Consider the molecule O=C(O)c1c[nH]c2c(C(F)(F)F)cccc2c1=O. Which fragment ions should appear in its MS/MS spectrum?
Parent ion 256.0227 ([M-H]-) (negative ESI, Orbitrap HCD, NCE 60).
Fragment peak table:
#1 144.0249(0.044)
#2 172.0197(0.930) C10H3FNO-
#3 192.0260(0.812) C10H4F2NO-
#4 212.0321(1.000) C10H5F3NO-
